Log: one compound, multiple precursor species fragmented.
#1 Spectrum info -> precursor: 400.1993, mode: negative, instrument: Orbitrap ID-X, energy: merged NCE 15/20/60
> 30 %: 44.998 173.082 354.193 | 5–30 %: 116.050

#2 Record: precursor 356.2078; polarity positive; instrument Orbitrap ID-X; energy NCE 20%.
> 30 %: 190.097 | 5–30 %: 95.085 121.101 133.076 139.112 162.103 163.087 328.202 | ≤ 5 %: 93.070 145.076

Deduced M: 355.2011 from 400.1993 as [M+HCOO]-, 355.2005 from 356.2078 as [M+H]+.
{"formula": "C19H25N5O2", "fragments": "from the [M+H]+ precursor, 139.112 C9H15O+; 121.101 C9H13+; 95.085 C7H11+; 93.070 C7H9+", "smiles": "Cc1ccc(-c2nnn(CC(=O)NC3CCCC34CCOCC4)n2)cc1"}
